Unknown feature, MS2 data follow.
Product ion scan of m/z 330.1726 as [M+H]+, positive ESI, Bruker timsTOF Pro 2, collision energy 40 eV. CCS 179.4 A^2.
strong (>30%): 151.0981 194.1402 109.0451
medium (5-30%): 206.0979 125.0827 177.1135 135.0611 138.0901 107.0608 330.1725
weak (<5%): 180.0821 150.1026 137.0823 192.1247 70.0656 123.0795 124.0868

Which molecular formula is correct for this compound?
C17H20FN5O
Which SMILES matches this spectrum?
CNc1cc(N2CCN(C(=O)Cc3ccccc3F)CC2)ncn1
